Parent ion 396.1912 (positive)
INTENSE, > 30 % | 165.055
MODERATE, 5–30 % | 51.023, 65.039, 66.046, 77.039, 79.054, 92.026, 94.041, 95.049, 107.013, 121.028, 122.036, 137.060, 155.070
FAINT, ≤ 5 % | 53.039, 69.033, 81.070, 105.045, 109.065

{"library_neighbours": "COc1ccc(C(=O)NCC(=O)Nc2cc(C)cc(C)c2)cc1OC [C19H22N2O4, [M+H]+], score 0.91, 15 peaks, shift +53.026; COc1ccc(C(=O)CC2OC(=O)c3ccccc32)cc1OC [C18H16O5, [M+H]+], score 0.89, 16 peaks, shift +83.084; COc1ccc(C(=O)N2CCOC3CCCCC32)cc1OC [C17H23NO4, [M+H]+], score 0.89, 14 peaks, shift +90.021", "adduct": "[M+H]+", "formula": "C22H25N3O4", "fragments": "165.055 C9H9O3+; 137.060 C8H9O2+; 122.036 C7H6O2+; 95.049 C6H7O+; 94.041 C6H6O+; 92.026 C6H4O+; 79.054 C6H7+; 77.039 C6H5+", "class": "Piperazines", "smiles": "O=C1CCc2cc(N3CCN(C(=O)c4ccc(OC)c(OC)c4)CC3)ccc2N1", "name": "vesnarinone", "instrument": "Orbitrap ID-X, MSn scans merged into one pseudo-MS2", "collision_energy": "NCE 20/30/40/60 merged"}
